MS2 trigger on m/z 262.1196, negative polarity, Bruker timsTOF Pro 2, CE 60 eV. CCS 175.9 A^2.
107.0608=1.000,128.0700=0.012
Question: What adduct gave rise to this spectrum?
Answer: [M-H]-
Question: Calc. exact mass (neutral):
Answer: 263.1270
Question: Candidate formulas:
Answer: C13H17N3O3 (-0.4 ppm), C7H18N7O2P (+3.5 ppm), C8H17F4N3O2 (+4.5 ppm), C10H18FN3O4 (-4.8 ppm), C9H13N9O (+9.8 ppm); 12 CHNOPSFCl formulas within 10 ppm
Question: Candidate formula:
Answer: C13H17N3O3
Question: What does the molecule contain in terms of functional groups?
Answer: carboxylic acid; amide; pyrimidine
Question: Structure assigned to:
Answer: (1R,3S)-3-(2,4-dimethylpyrimidine-5-amido)cyclopentane-1-carboxylic acid
Question: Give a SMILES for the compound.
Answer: Cc1ncc(C(=O)NC2CCC(C(=O)O)C2)c(C)n1
